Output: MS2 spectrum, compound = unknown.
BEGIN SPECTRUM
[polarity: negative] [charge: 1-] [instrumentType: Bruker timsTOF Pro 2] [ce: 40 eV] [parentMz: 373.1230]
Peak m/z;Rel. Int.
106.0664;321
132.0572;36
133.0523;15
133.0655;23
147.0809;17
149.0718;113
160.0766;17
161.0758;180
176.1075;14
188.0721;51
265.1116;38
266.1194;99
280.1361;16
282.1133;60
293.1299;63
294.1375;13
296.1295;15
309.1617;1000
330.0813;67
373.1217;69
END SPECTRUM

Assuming [M-H]-, subtracting the adduct gives 373.1230 + 1.0073 = 374.1303 Da for the neutral.
113 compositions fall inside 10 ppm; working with C19H22N2O4S (+0.7 ppm; RDBE 10).
Interpretation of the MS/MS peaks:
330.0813 C17H16NO4S-, loss of C2H5N
266.1194 C17H16NO2-, loss of C2H5NO2S
265.1116 C17H15NO2-, loss of C2H6NO2S
188.0721 C11H10NO2-, loss of C8H11NO2S
132.0572 C9H8O-, loss of C10H13N2O3S
106.0664 C7H8N-, loss of C12H13NO4S
Product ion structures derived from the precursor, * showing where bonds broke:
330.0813 *Oc1ccc2c(c1)CCN(C(=O)c1ccc(S(*)(=O)=O)cc1)CC2
266.1194 *Oc1ccc2c(c1)CCN(C(=O)c1ccc(*)cc1)CC2
265.1116 *Oc1ccc2c(c1)CCN(C(=O)c1ccc(*)cc1)CC2
188.0721 *Oc1ccc2c(c1)CCN(C(*)=O)CC2
On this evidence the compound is 4-(7-methoxy-2,3,4,5-tetrahydro-1H-3-benzazepine-3-carbonyl)-N-methylbenzene-1-sulfonamide (C19H22N2O4S), SMILES CNS(=O)(=O)c1ccc(C(=O)N2CCc3ccc(OC)cc3CC2)cc1.
